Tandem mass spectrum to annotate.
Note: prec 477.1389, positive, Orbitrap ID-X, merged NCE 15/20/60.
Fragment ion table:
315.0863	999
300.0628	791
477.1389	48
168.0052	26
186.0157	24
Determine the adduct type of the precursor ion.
[M+H]+
Mass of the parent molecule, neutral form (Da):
476.1319
Assign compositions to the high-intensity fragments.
315.0863 C17H15O6+; 300.0628 C16H12O6+
What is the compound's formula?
C23H24O11
Rings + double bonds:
12
Give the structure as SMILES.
COc1ccc(-c2cc(=O)c3c(O)c(OC)c(OC4OC(CO)C(O)C(O)C4O)cc3o2)cc1
Common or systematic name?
linaroside
